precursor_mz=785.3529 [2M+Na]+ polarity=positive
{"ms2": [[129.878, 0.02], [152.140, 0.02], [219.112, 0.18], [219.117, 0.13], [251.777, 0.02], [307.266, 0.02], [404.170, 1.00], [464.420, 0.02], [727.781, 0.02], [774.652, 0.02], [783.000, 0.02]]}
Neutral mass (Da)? 381.1801
What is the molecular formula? C20H23N5O3
Fragment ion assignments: 404.170 C20H23N5NaO3+, 219.112 C12H15N2O2+
In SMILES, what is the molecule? Cc1cnn(Cc2cc(C(=O)Nc3ccccc3N3CCC(O)CC3)no2)c1
MS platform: Bruker timsTOF Pro 2
Energy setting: 40 eV
Collision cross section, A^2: 274.9
